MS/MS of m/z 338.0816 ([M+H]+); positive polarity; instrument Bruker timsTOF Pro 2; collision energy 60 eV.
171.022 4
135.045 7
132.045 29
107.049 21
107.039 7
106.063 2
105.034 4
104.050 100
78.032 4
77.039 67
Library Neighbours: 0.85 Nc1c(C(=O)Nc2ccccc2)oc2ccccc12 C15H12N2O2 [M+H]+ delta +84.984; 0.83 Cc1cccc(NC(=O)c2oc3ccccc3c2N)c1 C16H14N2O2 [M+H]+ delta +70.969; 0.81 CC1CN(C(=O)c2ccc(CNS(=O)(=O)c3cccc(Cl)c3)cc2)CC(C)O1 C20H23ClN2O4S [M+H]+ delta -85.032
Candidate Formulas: C16H17Cl2N3O (-1.6 ppm), C11H14ClF2N5O3 (-3.0 ppm), C14H15N3O5S (+3.2 ppm); 92 CHNOPSFCl formulas within 10 ppm
Formula: C14H15N3O5S
Rdbe: 9
Smiles: O=C(O)c1ccc(CNS(=O)(=O)c2cc(C(N)=O)n(C)c2)cc1
